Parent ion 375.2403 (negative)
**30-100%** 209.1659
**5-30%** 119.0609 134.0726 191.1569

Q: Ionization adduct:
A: [M+HCOO]-
Q: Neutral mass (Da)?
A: 330.2420
Q: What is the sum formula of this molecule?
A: C19H30N4O
Q: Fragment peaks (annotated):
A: 209.1659 C12H21N2O-; 191.1569 C12H19N2-; 134.0726 C7H8N3-; 119.0609 C7H7N2-
Q: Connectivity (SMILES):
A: C1CC(NC(=O)NC2CCc3cn[nH]c3C2)CCC12CCCCC2
Q: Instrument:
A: Bruker timsTOF Pro 2
Q: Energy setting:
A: 40 eV
Q: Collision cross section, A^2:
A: 203.5
